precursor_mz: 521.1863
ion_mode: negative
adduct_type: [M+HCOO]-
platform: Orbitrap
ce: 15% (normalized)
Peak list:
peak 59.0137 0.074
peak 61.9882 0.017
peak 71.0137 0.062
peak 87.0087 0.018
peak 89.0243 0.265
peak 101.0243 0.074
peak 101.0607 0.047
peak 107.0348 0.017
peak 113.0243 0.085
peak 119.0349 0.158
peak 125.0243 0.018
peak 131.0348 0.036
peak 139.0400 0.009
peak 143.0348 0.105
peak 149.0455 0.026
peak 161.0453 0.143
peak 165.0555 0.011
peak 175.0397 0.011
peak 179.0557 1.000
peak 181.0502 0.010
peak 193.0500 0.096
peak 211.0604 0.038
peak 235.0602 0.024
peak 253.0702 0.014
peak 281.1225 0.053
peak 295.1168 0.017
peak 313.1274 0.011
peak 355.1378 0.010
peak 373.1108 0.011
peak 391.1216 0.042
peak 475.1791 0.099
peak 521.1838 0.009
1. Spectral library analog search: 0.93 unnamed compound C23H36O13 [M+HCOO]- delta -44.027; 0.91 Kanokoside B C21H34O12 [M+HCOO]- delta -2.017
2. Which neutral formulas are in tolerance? C21H32O12 (-2.7 ppm), C13H24F4N10O5 (+2.9 ppm), C16H29N8O7P (-3.3 ppm); 130 CHNOPSFCl formulas within 5 ppm
3. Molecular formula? C21H32O12
4. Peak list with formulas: 475.1791 C21H31O12-, 193.0500 C10H9O4-, 179.0557 C6H11O6-, 161.0453 C6H9O5-, 143.0348 C6H7O4-, 119.0349 C4H7O4-, 113.0243 C5H5O3-, 89.0243 C3H5O3-
5. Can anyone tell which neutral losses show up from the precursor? CH2O2 (formic acid from the adduct) to 475.1791
6. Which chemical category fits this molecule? Organooxygen compounds / Carbohydrates and carbohydrate conjugates
7. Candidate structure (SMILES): CC(C)CC(=O)OC1OC=C(COC2OC(CO)C(O)C(O)C2O)C2C3OC3C(O)(CO)C12
8. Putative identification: Kanokoside A
9. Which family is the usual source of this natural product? Caprifoliaceae
